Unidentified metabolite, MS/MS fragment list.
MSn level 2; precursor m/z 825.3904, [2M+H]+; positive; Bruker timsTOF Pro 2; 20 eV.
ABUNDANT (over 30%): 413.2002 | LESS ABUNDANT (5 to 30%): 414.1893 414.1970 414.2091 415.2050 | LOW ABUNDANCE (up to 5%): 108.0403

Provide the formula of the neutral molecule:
C22H25FN4O3
In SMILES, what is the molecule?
Cc1nc2cc(=O)[nH]n2c(C)c1CC(=O)N1CCC(O)(Cc2ccc(F)cc2)CC1
